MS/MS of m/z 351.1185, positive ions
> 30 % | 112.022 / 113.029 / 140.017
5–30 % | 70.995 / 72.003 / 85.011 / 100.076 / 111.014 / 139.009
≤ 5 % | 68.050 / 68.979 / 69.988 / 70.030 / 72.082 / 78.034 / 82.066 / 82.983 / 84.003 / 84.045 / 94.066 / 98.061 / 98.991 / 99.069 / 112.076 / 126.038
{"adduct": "[M+H]+", "formula": "C17H19FN2O3S", "precursor_ion": "C17H20FN2O3S+", "smiles": "Cc1nc(COc2ccc(F)cc2)sc1C(=O)N1CCOC(C)C1", "instrument": "Bruker timsTOF Pro 2", "collision_energy": "60 eV"}
